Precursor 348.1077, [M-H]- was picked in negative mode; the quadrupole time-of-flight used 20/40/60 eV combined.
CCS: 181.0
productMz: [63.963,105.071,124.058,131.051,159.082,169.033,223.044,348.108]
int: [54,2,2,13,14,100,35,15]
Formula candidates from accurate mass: C18H20FNO3S (+0.5 ppm), C11H20FN7OS2 (-1.4 ppm), C14H22ClFN3O2P (+7.9 ppm), C12H19N3O9 (+8.2 ppm), C12H21Cl2N7O (-10.0 ppm); 79 CHNOPSFCl formulas within 10 ppm. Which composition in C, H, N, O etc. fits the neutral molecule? C18H20FNO3S. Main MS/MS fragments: 223.044 C11H11O3S-; 169.033 C8H9O2S-; 63.963 O2S-. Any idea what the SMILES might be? Cc1cccc(CS(=O)(=O)CCC(=O)Nc2cc(C)ccc2F)c1. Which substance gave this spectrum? N-(2-fluoro-5-methylphenyl)-3-[(3-methylphenyl)methanesulfonyl]propanamide.
